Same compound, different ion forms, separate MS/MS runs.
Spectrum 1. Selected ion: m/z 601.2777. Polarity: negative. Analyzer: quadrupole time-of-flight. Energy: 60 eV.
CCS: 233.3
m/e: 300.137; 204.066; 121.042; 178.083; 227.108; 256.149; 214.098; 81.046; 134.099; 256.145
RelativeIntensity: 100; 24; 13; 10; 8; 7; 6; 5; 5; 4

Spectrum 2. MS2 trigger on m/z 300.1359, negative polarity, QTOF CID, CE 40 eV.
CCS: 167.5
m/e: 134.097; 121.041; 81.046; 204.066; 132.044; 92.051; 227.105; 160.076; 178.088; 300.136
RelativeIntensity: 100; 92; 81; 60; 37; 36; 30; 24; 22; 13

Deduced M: 301.1425 from 601.2777 as [2M-H]-; 301.1432 from 300.1359 as [M-H]-.
{"formula": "C16H19N3O3", "fragments": "from the [M-H]- precursor, 204.066 C11H10NO3-, 134.097 C9H12N-, 132.044 C8H6NO-, 121.041 C6H5N2O-, 81.046 C4H5N2-", "smiles": "Cc1cnn(CC(=O)Nc2ccc(CC(C)C(=O)O)cc2)c1"}
